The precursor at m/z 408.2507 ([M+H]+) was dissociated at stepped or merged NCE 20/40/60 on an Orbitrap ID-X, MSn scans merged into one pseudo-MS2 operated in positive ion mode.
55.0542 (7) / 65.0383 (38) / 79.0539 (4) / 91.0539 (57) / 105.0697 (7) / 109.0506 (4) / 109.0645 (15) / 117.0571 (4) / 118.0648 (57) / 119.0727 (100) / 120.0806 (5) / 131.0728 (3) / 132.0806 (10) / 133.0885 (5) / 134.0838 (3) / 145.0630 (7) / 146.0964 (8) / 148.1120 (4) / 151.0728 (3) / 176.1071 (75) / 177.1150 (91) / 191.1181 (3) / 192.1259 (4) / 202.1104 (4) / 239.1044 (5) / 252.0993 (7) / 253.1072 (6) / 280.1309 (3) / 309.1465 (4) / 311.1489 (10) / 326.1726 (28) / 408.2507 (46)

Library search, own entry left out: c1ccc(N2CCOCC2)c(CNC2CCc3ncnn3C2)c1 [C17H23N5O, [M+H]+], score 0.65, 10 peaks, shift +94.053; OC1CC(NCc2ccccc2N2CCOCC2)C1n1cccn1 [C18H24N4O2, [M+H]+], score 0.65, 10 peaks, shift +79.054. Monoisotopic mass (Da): 407.2434. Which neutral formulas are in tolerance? C22H29N7O (+0.2 ppm), C14H30F5N7O (+0.5 ppm), C19H38FN3OS2 (-1.5 ppm), C27H31F2N (+2.4 ppm), C21H34ClN5O (-4.3 ppm); 24 CHNOPSFCl formulas within 5 ppm. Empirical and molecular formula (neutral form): C22H29N7O. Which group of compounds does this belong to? Morpholines. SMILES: Cc1cc(N2CCOCC2)ccc1Nc1nc(NC2CCCCC2)c2[nH]cnc2n1.
